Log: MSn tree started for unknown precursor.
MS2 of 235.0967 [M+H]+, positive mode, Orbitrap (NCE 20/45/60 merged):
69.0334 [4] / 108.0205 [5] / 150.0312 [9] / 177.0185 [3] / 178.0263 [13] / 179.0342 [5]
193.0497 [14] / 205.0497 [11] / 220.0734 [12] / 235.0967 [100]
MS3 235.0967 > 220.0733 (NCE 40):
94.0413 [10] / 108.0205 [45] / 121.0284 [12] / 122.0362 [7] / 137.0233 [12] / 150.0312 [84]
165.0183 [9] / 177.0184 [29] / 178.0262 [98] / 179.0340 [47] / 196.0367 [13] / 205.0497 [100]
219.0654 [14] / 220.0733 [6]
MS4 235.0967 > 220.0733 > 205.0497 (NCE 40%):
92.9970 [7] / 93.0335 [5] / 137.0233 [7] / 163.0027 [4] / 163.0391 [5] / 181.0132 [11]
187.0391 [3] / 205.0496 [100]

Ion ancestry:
C13H15O4+ -(CH3)-> C12H12O4+ -(CH3)-> C11H9O4+
Identify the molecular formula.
C13H14O4
What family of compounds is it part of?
Organoheterocyclic compounds > Benzopyrans > 1-benzopyrans
Molecule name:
Antibiotic LL-D253gamma
Molecular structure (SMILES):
c1(OC)cc2c(c3c1C(=O)CC(C)O3)CCO2
